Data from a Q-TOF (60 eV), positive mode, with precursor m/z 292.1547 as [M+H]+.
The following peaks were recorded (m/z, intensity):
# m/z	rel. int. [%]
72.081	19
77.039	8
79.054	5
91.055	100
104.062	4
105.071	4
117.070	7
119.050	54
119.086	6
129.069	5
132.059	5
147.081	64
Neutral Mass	291.1471
Formula	C16H21NO4
Fragments	147.081 C10H11O+, 129.069 C10H9+, 119.086 C9H11+, 119.050 C8H7O+, 117.070 C9H9+, 91.055 C7H7+, 77.039 C6H5+, 72.081 C4H10N+
Smiles	CCN(C(=O)Cc1ccc2c(c1)CCCO2)C(C)C(=O)O
Name	2-[2-(3,4-dihydro-2H-1-benzopyran-6-yl)-N-ethylacetamido]propanoic acid
